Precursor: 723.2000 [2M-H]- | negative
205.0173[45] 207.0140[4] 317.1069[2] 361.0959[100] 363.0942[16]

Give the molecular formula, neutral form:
C18H19ClN2O4
Main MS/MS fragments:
361.0959 C18H18ClN2O4-, 205.0173 C10H6ClN2O-
Molecular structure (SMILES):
Clc1ccc(C(=O)NCC(C(=O)O)C2CCOCC2)c2ncccc12
Proper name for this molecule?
3-[(5-chloroquinolin-8-yl)formamido]-2-(oxan-4-yl)propanoic acid
Instrument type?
Bruker timsTOF Pro 2
Collision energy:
60 eV
Collision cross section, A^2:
251.4
